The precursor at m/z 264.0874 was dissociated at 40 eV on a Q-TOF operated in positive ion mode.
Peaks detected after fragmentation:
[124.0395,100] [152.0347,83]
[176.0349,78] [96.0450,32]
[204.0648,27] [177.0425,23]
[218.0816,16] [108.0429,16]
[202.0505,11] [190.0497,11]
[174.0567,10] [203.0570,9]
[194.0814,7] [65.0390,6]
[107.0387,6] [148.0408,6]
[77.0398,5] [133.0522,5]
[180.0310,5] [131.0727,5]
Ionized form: [M+H]+. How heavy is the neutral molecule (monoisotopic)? 263.0794. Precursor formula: C13H14NO5+. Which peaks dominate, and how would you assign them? 176.0349 C9H6NO3+, 152.0347 C7H6NO3+, 124.0395 C6H6NO2+. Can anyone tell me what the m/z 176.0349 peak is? C9H6NO3+. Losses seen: C4H8O2 (C4H8O2) to 176.0349. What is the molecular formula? C13H13NO5. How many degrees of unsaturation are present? 8. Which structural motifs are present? carboxylic acid; imide; phenol; benzene ring. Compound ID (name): 4-(3,3-dimethyl-2,5-dioxopyrrolidin-1-yl)-2-hydroxybenzoic acid. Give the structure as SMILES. CC1(C)CC(=O)N(c2ccc(C(=O)O)c(O)c2)C1=O.
